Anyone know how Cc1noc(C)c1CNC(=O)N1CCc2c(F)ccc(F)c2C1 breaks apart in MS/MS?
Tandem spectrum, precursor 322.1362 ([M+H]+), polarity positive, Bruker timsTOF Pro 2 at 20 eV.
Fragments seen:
>30%: m/z 322.1367 [C16H18F2N3O2+] 225.0841 [C11H11F2N2O+] 196.0575 [C10H8F2NO+] 98.0611 [C5H8NO+]
5-30%: m/z 213.0843 [C10H11F2N2O+] 170.0782 [C9H10F2N+] 168.0626 [C9H8F2N+] 153.0666 [C7H9N2O2+] 110.0610
<5%: m/z 280.1262 [C14H16F2N3O+]
